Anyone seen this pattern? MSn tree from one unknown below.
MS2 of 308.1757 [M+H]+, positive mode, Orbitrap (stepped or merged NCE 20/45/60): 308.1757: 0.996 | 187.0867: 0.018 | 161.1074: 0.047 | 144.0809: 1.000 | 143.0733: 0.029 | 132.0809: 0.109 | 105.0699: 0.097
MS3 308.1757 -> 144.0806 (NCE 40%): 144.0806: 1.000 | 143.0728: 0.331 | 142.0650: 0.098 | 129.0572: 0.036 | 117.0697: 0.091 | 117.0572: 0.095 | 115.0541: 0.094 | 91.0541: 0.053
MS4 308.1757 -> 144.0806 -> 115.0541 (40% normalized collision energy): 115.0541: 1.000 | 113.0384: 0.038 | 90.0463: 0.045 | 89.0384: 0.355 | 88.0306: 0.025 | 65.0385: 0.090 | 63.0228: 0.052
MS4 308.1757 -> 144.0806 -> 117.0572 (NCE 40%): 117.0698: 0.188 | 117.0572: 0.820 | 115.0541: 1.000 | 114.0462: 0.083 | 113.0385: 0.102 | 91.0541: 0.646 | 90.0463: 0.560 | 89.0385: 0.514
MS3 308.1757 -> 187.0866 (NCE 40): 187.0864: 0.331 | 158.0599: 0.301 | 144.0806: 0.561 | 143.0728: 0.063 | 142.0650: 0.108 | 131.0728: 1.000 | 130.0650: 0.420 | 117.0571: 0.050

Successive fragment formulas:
C19H22N3O+ -(C9H12N2O)-> C10H10N+ -(CH3N)-> C9H7+
C19H22N3O+ -(C9H12N2O)-> C10H10N+ -(C2H3)-> C8H7N+
C19H22N3O+ -(C8H11N)-> C11H11N2O+
1. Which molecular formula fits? C19H21N3O
2. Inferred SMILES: CC(NC(=O)N1CCC2Cc3ncccc3C21)c1ccccc1
